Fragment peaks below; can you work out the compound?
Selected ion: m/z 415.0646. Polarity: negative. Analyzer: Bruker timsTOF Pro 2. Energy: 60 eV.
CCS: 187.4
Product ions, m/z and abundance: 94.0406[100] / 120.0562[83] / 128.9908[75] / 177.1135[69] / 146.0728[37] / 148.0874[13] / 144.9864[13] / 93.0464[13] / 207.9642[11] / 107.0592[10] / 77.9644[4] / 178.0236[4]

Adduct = [M+HCOO]-
Formula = C15H16ClFN4O2S
Groups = aniline nitrogen, sulfonamide, benzene ring, piperidine, aryl fluoride, aryl chloride
Smiles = O=S(=O)(c1ccc(F)cc1Cl)N1CCC(Nc2cccnn2)CC1
